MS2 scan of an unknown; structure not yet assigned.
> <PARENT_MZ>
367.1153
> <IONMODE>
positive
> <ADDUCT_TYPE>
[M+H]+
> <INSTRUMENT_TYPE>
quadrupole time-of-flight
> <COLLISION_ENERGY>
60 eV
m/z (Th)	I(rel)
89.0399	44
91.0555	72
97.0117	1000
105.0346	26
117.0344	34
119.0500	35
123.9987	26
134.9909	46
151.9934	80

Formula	C17H22N2O3S2
Smiles	CCN(CC)S(=O)(=O)c1cc(C(=O)NCc2cccs2)ccc1C
Name	3-(diethylsulfamoyl)-4-methyl-N-[(thiophen-2-yl)methyl]benzamide
